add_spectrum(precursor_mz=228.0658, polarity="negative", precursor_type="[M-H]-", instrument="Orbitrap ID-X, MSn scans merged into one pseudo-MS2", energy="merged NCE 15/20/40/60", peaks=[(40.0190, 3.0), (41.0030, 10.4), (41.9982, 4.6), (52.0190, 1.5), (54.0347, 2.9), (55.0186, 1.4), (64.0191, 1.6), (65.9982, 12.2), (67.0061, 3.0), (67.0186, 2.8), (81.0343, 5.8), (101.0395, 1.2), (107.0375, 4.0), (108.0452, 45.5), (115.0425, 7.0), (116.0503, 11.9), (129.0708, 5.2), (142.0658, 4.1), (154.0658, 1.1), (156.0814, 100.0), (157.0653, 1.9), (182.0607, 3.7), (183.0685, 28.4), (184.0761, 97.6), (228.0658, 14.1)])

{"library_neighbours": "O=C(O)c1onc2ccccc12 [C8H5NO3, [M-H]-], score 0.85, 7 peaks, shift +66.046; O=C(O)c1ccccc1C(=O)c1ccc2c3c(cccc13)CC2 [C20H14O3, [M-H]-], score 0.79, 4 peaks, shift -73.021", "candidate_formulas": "C8H12ClN5O (+0.2 ppm), C7H12N5O2P (+0.9 ppm), C13H11NO3 (-3.6 ppm); 7 CHNOPSFCl formulas within 5 ppm", "formula": "C13H11NO3", "precursor_ion": "C13H10NO3-", "fragments": "184.0761 C12H10NO-, 183.0685 C12H9NO-, 156.0814 C11H10N-, 108.0452 C6H6NO-, 65.9982 C3NO-", "neutral_losses": "CO2 (carbon dioxide) to 184.0761", "groups": "carboxylic acid, benzene ring", "smiles": "O=C(O)c1c(-c2ccccc2)noc1C1CC1"}
